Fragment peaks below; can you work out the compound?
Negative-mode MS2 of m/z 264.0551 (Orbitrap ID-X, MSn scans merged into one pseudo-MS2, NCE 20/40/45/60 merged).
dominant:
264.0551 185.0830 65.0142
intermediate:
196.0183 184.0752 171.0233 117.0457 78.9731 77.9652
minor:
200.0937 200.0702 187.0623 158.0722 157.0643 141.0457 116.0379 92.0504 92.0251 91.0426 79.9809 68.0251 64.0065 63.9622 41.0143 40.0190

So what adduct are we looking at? [M-H]-
Neutral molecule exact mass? 265.0633
Report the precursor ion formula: C10H10N5O2S-
Can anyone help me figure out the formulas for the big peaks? 185.0830 C10H9N4-; 78.9731 HNO2S-; 77.9652 NO2S-
Ion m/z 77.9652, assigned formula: NO2S-
Precursor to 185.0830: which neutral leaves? HNO2S
Formula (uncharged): C10H11N5O2S
In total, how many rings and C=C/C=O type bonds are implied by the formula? 8
State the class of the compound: Benzene and substituted derivatives / Benzenesulfonamides
Substructures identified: aniline nitrogen; sulfonamide; benzene ring; pyrimidine
Putative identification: 4-[(6-AMINO-4-PYRIMIDINYL)AMINO]BENZENESULFONAMIDE
Q: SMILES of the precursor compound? c1cc(Nc2cc(N)ncn2)ccc1S(N)(=O)=O
